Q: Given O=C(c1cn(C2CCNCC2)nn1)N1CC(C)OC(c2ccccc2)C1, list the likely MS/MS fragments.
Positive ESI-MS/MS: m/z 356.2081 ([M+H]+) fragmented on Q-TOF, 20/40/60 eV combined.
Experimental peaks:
strong (>30%): 84.081 273.137 356.209
medium (5-30%): 82.066 128.050 151.088 153.078 160.113 178.123 227.118 230.118 236.151 245.129
weak (<5%): 105.070 128.063 144.082 153.103 172.113 200.107 229.134
CCS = 202.2
